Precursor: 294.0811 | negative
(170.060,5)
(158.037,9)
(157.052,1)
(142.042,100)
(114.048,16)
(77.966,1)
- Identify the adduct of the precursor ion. [M-H]-
- What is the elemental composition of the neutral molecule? C14H17NO4S
- Which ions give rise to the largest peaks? 142.042 C10H6O-, 114.048 C9H6-
- Double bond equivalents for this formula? 7
- Functional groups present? alcohol; methoxy; sulfonamide; benzene ring
- Canonical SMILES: COc1ccc(S(=O)(=O)NC(C)CO)c2ccccc12
- Which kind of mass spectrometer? Bruker timsTOF Pro 2
- Collision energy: 60 eV
- CCS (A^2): 166.7
